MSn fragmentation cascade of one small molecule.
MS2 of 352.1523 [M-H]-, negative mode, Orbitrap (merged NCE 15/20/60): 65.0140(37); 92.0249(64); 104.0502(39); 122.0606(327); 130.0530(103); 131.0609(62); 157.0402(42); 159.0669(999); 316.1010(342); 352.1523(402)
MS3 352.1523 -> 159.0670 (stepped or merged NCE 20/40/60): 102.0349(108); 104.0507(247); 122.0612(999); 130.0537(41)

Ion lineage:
C17H18N7O2- -(C9H11N3O2)-> C8H7N4-
Formula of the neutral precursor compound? C17H19N7O2. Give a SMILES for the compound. O=C(Cc1ccc(-n2cnnn2)cc1)Nc1cnn(CC2CCCO2)c1.
